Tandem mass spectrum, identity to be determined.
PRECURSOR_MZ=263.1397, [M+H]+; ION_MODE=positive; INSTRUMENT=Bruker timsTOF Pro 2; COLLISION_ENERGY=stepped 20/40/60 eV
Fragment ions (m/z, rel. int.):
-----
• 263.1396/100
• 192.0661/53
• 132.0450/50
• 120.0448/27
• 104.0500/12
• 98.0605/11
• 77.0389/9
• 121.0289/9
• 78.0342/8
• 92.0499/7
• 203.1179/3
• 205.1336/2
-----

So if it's [M+H]+, the molecule itself is 263.1397 - 1.0073 = 262.1324 Da.
Q: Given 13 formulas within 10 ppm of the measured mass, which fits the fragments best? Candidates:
C7H18N8OS 0.0 ppm, 46%
C14H18N2O3 +2.6 ppm, 100%
C12H20F2N2S +3.4 ppm, 40%
C8H19N6O2P +6.5 ppm, 49%
C7H15FN8O2 +8.5 ppm, 47%
The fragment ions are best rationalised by C14H18N2O3 (delta +2.6 ppm, RDBE 7).
Which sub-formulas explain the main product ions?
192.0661 C10H10NO3+, loss of pyrrolidine (C4H9N)
132.0450 C8H6NO+, loss of C6H13NO2
120.0448 C7H6NO+, loss of C7H13NO2
104.0500 C7H6N+, loss of C7H13NO3
98.0605 C5H8NO+, loss of C9H11NO2
92.0499 C6H6N+, loss of C8H13NO3
78.0342 C5H4N+, loss of C9H15NO3
77.0389 C6H5+, loss of C8H14N2O3; phenyl
Fragment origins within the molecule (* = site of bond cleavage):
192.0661 *C(=O)c1ccc(NC(=O)COC)cc1
132.0450 *CC(=O)Nc1ccc(*)cc1
98.0605 *C(=O)N1CCCC1
92.0499 *Nc1ccc(*)cc1
Pretty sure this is COCC(=O)Nc1ccc(C(=O)N2CCCC2)cc1 - formula checks out as C14H18N2O3.
